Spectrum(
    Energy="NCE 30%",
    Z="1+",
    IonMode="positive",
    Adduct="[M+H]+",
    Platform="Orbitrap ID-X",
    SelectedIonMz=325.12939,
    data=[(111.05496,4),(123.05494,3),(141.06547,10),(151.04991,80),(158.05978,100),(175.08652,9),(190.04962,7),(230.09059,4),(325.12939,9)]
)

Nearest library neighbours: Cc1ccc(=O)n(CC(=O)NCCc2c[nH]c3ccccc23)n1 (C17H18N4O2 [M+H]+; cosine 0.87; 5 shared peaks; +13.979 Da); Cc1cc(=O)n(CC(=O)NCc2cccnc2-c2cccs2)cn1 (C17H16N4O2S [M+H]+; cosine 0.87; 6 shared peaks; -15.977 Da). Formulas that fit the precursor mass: C17H16N4O3 (-0.4 ppm), C10H21F4N2O3P (-1.5 ppm), C16H20O7 (+3.7 ppm); 25 CHNOPSFCl formulas within 5 ppm. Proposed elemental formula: C17H16N4O3. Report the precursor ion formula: C17H17N4O3+. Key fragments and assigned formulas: 175.08652 C10H11N2O+; 158.05978 C10H8NO+; 151.04991 C7H7N2O2+. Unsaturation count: 12. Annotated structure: Cc1cc(=O)n(CC(=O)NCc2ccc(-c3ccoc3)nc2)cn1.
